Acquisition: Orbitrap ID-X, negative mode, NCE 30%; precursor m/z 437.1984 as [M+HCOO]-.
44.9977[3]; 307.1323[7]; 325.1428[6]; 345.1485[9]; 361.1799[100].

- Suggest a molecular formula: C22H29FO5
- What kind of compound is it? Steroids and steroid derivatives / Hydroxysteroids
- Tentative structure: CC1CC2C3CCC4=CC(=O)C=CC4(C)C3(F)C(O)CC2(C)C1(O)C(=O)CO
